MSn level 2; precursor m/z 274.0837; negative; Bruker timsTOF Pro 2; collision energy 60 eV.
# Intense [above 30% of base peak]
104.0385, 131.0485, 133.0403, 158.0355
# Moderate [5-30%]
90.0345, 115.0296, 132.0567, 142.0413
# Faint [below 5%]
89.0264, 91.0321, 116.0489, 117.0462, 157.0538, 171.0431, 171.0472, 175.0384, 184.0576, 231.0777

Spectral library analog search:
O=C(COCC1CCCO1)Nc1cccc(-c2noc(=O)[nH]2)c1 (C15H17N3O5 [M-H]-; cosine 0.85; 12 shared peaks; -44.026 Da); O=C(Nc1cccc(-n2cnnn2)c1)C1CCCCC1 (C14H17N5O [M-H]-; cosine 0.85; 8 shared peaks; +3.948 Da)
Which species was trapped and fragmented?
[M-H]-
Formula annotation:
C13H13N3O4
Peak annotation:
158.0355 C8H4N3O-; 133.0403 C7H5N2O-; 132.0567 C7H6N3-; 117.0462 C7H5N2-; 115.0296 C7H3N2-; 90.0345 C6H4N-
Neutral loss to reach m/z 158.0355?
C5H8O3
Does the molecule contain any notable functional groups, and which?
amide, benzene ring
Translate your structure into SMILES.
O=C(Nc1cccc(-c2noc(=O)[nH]2)c1)C1CCCO1
